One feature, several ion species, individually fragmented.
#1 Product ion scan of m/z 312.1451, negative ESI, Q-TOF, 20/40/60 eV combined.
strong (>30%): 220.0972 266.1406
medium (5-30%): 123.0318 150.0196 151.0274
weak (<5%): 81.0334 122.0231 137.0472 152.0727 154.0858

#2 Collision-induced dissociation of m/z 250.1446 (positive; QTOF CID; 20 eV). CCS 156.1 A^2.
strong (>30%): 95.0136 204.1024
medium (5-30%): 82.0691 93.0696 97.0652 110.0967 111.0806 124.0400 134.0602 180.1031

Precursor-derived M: 267.1469 from 312.1451 as [M+HCOO]-; 267.1479 from 250.1446 as [M+H-H2O]+.
Molecular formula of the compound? C14H21NO4. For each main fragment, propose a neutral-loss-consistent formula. from the [M+HCOO]- precursor, 266.1406 C14H20NO4-, 220.0972 C12H14NO3-, 152.0727 C8H10NO2-, 151.0274 C7H5NO3-, 150.0196 C7H4NO3-. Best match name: N-[(3-ethoxy-1-hydroxy-2,2-dimethylcyclobutyl)methyl]furan-3-carboxamide. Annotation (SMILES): CCOC1CC(O)(CNC(=O)c2ccoc2)C1(C)C.
